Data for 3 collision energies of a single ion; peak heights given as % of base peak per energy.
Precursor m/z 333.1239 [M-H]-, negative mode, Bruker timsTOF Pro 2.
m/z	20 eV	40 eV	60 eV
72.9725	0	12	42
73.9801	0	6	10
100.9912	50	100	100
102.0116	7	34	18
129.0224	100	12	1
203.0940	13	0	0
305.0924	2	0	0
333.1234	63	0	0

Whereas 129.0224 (C5H6ClN2-) is the most intense fragment under gentle conditions, 100.9912 (C3H2ClN2-) prevails under harsh ones.
fragments: 203.0940 C10H11N4O-, 129.0224 C5H6ClN2-, 100.9912 C3H2ClN2-
formula: C15H19ClN6O
smiles: CCn1ncc(Cl)c1C(=O)NCC1CCCN1c1cccnn1
